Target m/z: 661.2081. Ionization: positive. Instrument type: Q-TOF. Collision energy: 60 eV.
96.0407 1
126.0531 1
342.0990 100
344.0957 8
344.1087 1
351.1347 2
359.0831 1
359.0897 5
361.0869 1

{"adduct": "[2M+Na]+", "formula": "C13H21NO6S", "fragments": "342.0990 C13H21NNaO6S+", "groups": "alcohol, methoxy, sulfonamide, benzene ring", "name": "N,N-bis(2-hydroxyethyl)-2,5-dimethoxy-4-methylbenzene-1-sulfonamide", "smiles": "COc1cc(S(=O)(=O)N(CCO)CCO)c(OC)cc1C"}
